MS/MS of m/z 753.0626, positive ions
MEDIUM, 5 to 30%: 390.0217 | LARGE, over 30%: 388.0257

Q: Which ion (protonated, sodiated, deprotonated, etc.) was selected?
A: [2M+Na]+
Q: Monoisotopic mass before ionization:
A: 365.0367
Q: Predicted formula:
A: C14H14F3NO3S2
Q: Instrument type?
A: Bruker timsTOF Pro 2
Q: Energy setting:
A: 40 eV
Q: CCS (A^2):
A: 246.0
